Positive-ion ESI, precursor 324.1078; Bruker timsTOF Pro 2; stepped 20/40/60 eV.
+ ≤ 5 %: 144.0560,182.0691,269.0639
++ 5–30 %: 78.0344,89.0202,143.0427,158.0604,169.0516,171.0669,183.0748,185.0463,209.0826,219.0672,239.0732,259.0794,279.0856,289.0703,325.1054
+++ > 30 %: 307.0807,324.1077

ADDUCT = [M+H]+
NEUTRAL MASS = 323.0994
PRECURSOR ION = C14H13F3N5O+
FRAGMENTS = 307.0807 C14H10F3N4O+; 279.0856 C13H10F3N4+; 239.0732 C13H8FN4+
NEUTRAL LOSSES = H3N (ammonia) to 307.0807, CH3NO (formamide (or NH3 + CO)) to 279.0856
FORMULA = C14H12F3N5O
RDBE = 10
GROUPS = amide, nitrile, pyridine, pyrrolidine, imidazole, trifluoromethyl
SMILES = N#Cc1c(N2CC(C(N)=O)C(C(F)(F)F)C2)nc2ccccn12
NAME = (3S,4S)-1-{3-cyanoimidazo[1,2-a]pyridin-2-yl}-4-(trifluoromethyl)pyrrolidine-3-carboxamide
